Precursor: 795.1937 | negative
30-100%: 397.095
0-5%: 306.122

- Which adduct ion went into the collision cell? [2M-H]-
- Best-fit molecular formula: C17H17F3N4O2S
- Which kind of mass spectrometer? Bruker timsTOF Pro 2
- Which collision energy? 20/40/60 eV combined
- Collision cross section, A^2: 276.9
